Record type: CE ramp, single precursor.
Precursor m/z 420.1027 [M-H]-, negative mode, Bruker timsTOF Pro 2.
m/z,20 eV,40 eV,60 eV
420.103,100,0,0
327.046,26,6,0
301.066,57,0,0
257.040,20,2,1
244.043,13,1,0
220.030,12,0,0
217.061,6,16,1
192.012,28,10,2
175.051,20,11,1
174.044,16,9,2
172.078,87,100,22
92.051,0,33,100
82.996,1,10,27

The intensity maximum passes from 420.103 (C22H18N3O4S-) at low energy to 92.051 (C6H6N-) at high energy.
Question: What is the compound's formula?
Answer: C22H19N3O4S
Question: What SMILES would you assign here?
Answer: Cc1oc(-c2cccs2)nc1C(=O)N(CC(=O)Nc1ccccc1)Cc1ccco1
